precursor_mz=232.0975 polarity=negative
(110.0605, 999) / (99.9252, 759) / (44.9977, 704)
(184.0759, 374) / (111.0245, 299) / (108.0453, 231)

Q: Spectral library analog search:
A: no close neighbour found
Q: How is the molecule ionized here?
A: [M-H]-
Q: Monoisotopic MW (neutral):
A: 233.1052
Q: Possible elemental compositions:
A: C13H15NO3 (-1.8 ppm), C8H16ClN5O (+1.9 ppm), C7H16N5O2P (+2.6 ppm), C6H15N7OS (-4.7 ppm); 7 CHNOPSFCl formulas within 5 ppm
Q: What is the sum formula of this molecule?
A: C13H15NO3
Q: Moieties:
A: carboxylic acid, amide, benzene ring, piperidine
Q: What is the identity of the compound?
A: 1-benzoylpiperidine-2-carboxylic acid
Q: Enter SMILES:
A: O=C(O)C1CCCCN1C(=O)c1ccccc1
Q: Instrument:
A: Orbitrap ID-X
Q: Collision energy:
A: NCE 60%
